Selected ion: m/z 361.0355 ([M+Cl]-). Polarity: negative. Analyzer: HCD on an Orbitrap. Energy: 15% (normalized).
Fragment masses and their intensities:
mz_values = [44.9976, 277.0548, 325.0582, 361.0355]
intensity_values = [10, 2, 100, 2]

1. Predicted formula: C15H16ClFN2OS
2. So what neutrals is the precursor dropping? ClH (hydrogen chloride) to 325.0582
3. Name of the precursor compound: N-(3-chloro-4-fluorophenyl)-4-(methylsulfanyl)-2-(1H-pyrrol-1-yl)butanamide
4. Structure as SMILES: c1cccn1C(CCSC)C(=O)Nc1ccc(F)c(Cl)c1
